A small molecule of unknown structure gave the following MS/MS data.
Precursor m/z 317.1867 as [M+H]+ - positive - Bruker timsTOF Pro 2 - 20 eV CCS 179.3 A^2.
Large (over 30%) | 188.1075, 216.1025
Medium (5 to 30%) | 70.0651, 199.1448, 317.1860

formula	C18H24N2O3
smiles	O=C(NC1CCOCC1)C1CCCN1C(=O)Cc1ccccc1
name	N-(oxan-4-yl)-1-(2-phenylacetyl)pyrrolidine-2-carboxamide
